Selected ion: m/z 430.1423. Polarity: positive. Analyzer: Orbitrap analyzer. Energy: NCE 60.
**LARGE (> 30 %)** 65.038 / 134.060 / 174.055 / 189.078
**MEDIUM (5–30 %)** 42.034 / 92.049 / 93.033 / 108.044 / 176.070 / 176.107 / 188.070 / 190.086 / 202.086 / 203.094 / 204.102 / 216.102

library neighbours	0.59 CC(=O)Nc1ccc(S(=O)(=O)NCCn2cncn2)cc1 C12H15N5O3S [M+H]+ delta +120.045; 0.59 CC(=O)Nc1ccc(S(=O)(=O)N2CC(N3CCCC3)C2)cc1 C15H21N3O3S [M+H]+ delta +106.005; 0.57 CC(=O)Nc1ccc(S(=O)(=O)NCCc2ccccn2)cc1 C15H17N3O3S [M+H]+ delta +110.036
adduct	[M+H]+
formula	C21H23N3O5S
precursor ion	C21H24N3O5S+
class	Benzenoids > Benzene and substituted derivatives
smiles	O=C1N(C)c2ccc(OC)cc2C12CCN(S(=O)(=O)c1ccc(NC(C)=O)cc1)C2
name	N-[4-({5-METHOXY-1-METHYL-2-OXO-1,2-DIHYDROSPIRO[INDOLE-3,3'-PYRROLIDIN]-1'-YL}SULFONYL)PHENYL]ACETAMIDE
